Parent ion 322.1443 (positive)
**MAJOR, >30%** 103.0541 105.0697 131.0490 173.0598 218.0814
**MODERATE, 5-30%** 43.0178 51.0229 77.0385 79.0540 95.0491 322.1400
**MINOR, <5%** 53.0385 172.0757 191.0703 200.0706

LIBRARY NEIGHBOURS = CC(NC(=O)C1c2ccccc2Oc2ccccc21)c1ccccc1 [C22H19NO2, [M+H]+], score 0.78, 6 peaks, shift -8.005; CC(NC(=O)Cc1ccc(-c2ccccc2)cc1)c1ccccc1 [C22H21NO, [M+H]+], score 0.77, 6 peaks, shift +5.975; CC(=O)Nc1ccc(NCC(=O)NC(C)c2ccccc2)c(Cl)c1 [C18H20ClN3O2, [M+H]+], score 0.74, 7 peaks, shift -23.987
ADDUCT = [M+H]+
FORMULA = C20H19NO3
PRECURSOR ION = C20H20NO3+
FRAGMENTS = 218.0814 C12H12NO3+, 173.0598 C11H9O2+, 131.0490 C9H7O+, 105.0697 C8H9+, 103.0541 C8H7+, 77.0385 C6H5+, 51.0229 C4H3+, 43.0178 C2H3O+
SMILES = C1(O)=C(C(C)=O)C(c2ccccc2)N(C(C)c2ccccc2)C1=O
INSTRUMENT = Orbitrap ID-X, MSn scans merged into one pseudo-MS2
COLLISION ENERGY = merged NCE 15/20/40/60
